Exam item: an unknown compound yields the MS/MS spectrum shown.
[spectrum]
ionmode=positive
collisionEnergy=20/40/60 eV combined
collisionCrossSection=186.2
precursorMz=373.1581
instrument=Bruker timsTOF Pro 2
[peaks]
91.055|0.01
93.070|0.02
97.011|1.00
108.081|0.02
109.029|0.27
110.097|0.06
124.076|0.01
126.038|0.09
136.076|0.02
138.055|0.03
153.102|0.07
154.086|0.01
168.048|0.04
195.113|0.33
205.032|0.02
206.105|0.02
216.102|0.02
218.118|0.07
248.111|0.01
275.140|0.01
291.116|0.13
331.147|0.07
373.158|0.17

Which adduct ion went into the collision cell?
[M+H]+
Which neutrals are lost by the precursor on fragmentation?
C2H2O (ketene) to 331.147
Neutral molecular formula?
C20H24N2O3S
Canonical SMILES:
CC(=O)N(Cc1ccsc1)C1CC12CCN(C(=O)c1occc1C)CC2
